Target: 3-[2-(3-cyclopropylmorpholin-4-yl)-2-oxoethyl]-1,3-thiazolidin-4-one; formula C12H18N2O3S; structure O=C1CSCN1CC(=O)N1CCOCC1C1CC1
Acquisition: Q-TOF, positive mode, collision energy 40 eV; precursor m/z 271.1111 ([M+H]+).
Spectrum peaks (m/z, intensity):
intense | 88.022 [C3H6NS+]; 113.072 [C5H9N2O+]; 116.017 [C4H6NOS+]
moderate | 187.054 [C7H11N2O2S+]
